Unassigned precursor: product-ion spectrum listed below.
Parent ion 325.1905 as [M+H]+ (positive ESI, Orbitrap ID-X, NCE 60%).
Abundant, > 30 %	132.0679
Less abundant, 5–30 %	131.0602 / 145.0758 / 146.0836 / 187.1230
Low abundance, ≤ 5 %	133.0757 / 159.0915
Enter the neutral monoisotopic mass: 324.1838. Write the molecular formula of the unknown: C20H24N2O2. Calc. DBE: 10. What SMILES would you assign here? c1ccc2nc(COc3ccc(OC)cc3)n(CC(C)CC)c2c1.
